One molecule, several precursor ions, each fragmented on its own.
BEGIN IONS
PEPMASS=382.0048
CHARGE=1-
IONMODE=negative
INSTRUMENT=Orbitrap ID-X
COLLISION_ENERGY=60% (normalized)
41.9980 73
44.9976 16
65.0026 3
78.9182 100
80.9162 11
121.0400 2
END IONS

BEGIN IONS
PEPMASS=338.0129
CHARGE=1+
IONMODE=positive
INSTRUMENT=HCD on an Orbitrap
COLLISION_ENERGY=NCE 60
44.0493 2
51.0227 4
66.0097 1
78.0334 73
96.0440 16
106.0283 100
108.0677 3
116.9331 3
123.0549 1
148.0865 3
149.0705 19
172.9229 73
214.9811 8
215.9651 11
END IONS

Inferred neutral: 337.0066 from 382.0048 as [M+HCOO]-, 337.0056 from 338.0129 as [M+H]+
Formula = C13H12BrN3O3
Fragments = from the [M+H]+ precursor, 172.9229 C5H2BrO2+, 149.0705 C8H9N2O+, 106.0283 C6H4NO+, 96.0440 C5H6NO+, 78.0334 C5H4N+
Smiles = Brc1ccc(C(=O)NCCNC(=O)c2cccnc2)o1
Name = N-(2-{[(5-bromofuran-2-yl)carbonyl]amino}ethyl)pyridine-3-carboxamide
